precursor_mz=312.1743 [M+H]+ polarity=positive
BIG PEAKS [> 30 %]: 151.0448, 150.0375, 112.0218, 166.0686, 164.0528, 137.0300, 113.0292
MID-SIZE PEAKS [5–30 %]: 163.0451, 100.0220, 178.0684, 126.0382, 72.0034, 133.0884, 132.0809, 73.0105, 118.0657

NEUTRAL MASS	311.1667
FORMULA	C15H25N3O2S
SMILES	Cc1csc(CC2(O)CCN(C(=O)N(C)C(C)C)CC2)n1
NAME	4-hydroxy-N-methyl-4-[(4-methyl-1,3-thiazol-2-yl)methyl]-N-(propan-2-yl)piperidine-1-carboxamide
INSTRUMENT	Bruker timsTOF Pro 2
COLLISION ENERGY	60 eV
CCS	170.2
